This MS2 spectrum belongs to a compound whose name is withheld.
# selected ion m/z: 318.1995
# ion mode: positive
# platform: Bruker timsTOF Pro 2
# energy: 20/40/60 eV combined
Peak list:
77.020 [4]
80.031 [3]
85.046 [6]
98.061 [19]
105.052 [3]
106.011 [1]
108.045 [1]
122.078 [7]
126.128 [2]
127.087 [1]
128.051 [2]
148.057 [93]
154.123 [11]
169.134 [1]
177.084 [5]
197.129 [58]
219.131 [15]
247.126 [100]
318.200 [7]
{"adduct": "[M+H]+", "formula": "C15H25F2N3O2", "smiles": "CC(C)(CNC(=O)N1CCCC1C(F)F)C(=O)N1CCCC1", "name": "(2S)-2-(difluoromethyl)-N-[2,2-dimethyl-3-oxo-3-(pyrrolidin-1-yl)propyl]pyrrolidine-1-carboxamide"}
